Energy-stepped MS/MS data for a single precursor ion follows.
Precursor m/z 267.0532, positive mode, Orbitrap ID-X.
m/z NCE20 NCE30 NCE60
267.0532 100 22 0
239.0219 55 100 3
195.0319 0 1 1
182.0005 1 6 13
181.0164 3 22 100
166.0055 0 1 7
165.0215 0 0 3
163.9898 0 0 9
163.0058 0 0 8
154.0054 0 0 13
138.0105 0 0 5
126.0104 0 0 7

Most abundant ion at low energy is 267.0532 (C12H12ClN2O3+); at high energy it is 181.0164 (C8H6ClN2O+).
- Precursor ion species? [M+H]+
- Main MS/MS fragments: 239.0219 C10H8ClN2O3+; 181.0164 C8H6ClN2O+
- What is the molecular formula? C12H11ClN2O3
- SMILES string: CCOC(=O)Cn1cnc2cc(Cl)ccc2c1=O
